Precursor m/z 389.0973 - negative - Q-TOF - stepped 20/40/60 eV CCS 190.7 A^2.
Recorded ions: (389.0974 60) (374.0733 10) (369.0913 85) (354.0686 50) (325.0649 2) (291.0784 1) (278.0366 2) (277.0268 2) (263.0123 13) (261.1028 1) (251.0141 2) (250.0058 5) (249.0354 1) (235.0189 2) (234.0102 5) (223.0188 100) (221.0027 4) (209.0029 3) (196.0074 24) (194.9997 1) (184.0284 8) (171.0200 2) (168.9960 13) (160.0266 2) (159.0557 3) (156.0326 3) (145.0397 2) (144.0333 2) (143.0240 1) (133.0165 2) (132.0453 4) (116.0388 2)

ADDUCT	[M-H]-
CANDIDATE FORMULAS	C19H19FN2O4S (-1.0 ppm), C12H19N6O7P (-1.8 ppm), C22H18F4S (-5.0 ppm), C16H29Cl2FOS2 (+6.4 ppm), C11H21Cl2F5N4O (+8.5 ppm); 173 CHNOPSFCl formulas within 10 ppm
FORMULA	C19H19FN2O4S
SMILES	COc1cc(Cc2noc(C(F)Cc3ccccc3)n2)ccc1S(C)(=O)=O
NAME	5-(1-fluoro-2-phenylethyl)-3-[(4-methanesulfonyl-3-methoxyphenyl)methyl]-1,2,4-oxadiazole
